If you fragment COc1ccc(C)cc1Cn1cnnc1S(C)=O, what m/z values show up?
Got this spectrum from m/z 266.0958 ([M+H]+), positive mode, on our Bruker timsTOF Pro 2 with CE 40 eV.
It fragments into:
# m/z|I
77.040|9
79.056|12
91.055|2
103.055|15
105.071|100
107.086|9
135.082|37
CCS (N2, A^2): 235.1
